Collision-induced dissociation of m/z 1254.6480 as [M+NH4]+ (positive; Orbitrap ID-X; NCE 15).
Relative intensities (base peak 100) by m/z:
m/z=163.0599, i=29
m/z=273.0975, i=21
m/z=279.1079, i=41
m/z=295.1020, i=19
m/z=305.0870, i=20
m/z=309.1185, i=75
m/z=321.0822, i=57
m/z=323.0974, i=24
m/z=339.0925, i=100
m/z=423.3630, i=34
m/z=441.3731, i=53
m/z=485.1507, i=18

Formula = C59H96O27
Fragments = 441.3731 C30H49O2+, 423.3630 C30H47O+, 321.0822 C12H17O10+, 309.1185 C12H21O9+, 279.1079 C11H19O8+
Class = Prenol lipids / Terpene glycosides
Np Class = Terpenoids / Triterpenoids / Oleanane triterpenoids
Smiles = CC1OC(OC2C(OC3C(O)C(C(=O)O)OC(OC4CCC5(C)C(CCC6(C)C5CCC57OCC8(CCC(C)(C)CC85)C(O)CC67C)C4(C)C)C3OC3OC(CO)C(OC4OCC(O)C(O)C4O)C(O)C3O)OC(CO)C(O)C2O)C(O)C(O)C1O
Name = Primulic acid 2
